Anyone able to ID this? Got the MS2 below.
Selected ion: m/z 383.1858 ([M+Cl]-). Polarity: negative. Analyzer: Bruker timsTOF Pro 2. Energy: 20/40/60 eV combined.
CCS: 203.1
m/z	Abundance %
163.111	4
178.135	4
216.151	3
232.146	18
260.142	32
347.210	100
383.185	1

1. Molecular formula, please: C18H28N4O3
2. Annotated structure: C1CCCC(c2cc(NC(=O)CCC(=O)N3CCOCC3)n(C)n2)C1
